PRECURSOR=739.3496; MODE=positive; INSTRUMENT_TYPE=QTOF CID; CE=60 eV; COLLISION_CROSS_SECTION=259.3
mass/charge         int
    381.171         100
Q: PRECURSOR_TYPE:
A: [2M+Na]+
Q: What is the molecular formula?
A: C19H23FN4O2
Q: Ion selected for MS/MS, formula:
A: C38H46F2N8NaO4+
